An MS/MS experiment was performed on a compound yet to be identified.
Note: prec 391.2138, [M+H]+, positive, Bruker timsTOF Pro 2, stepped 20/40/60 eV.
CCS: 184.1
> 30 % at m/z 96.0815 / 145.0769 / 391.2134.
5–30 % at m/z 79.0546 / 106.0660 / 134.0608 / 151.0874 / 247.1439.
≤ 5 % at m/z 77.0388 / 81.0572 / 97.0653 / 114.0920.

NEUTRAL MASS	390.2056
FRAGMENTS	247.1439 C14H19N2O2+, 151.0874 C8H11N2O+, 145.0769 C9H9N2+, 134.0608 C8H8NO+, 106.0660 C7H8N+, 97.0653 C6H9O+, 96.0815 C6H10N+, 79.0546 C6H7+
FORMULA	C23H26N4O2
SMILES	O=C(CCc1cccnc1)NC1CC(Cn2ccnc2-c2ccccc2)CC1O
NAME	rac-N-[(1R,2R)-2-hydroxy-4-[(2-phenyl-1H-imidazol-1-yl)methyl]cyclopentyl]-3-(pyridin-3-yl)propanamide
